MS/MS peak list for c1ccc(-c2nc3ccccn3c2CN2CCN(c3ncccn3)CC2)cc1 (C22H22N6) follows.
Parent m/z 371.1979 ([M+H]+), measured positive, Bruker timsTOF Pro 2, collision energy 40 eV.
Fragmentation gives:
TALL, 30-100% | 207.092
MEDIUM, 5-30% | 195.093, 177.115, 148.088
SHORT, 0-5% | 206.085, 122.072
Ion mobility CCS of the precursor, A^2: 195.7
